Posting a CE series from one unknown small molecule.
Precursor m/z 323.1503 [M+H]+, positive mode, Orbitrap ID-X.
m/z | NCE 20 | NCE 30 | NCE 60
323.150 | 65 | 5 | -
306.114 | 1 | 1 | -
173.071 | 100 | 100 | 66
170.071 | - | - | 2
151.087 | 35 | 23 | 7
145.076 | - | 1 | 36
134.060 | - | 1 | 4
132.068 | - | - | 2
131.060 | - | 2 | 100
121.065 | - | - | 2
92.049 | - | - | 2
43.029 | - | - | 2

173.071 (C10H9N2O+) dominates at low energy and 131.060 (C8H7N2+) at high energy.
fragments	173.071 C10H9N2O+; 151.087 C8H11N2O+; 145.076 C9H9N2+; 131.060 C8H7N2+
formula	C18H18N4O2
smiles	COc1ccc(C=NNC(=O)CCc2nc3ccccc3[nH]2)cc1
